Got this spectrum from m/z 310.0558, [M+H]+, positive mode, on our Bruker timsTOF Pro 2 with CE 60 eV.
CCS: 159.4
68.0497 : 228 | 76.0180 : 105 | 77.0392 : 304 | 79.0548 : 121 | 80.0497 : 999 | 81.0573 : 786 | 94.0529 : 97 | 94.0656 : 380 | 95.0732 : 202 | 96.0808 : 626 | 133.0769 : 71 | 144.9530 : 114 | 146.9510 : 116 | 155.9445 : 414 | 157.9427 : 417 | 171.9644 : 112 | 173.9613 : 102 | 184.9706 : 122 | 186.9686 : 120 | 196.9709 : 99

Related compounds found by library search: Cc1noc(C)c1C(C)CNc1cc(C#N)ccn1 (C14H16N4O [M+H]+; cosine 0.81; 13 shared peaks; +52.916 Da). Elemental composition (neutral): C13H16BrN3O. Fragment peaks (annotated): 155.9445 C5H3BrN+; 96.0808 C6H10N+; 94.0656 C6H8N+; 81.0573 C5H7N+; 80.0497 C5H6N+. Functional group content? pyridine, aryl bromide. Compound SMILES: Cc1noc(C)c1C(C)CNc1ccc(Br)cn1.
